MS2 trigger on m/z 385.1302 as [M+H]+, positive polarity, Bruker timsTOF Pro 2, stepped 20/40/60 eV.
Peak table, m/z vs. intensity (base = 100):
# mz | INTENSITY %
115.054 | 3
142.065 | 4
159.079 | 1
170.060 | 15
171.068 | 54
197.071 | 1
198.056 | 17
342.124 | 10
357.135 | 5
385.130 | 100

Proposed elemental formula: C22H16N4O3. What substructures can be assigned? amide, benzene ring, pyridine, pyrimidine. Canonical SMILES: O=C(Nc1ccc(Oc2ncccn2)cc1)c1ccc(Oc2ccncc2)cc1.
